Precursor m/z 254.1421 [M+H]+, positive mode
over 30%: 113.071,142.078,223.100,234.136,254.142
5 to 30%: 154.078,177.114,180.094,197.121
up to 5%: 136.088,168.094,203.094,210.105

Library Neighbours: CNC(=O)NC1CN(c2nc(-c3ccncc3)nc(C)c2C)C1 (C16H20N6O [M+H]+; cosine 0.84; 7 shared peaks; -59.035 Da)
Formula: C11H16FN5O
Precursor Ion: C11H17FN5O+
Smiles: CCc1ncnc(N2CC(NC(=O)NC)C2)c1F
Instrument: Bruker timsTOF Pro 2
Collision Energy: 20 eV
Ccs: 155.9
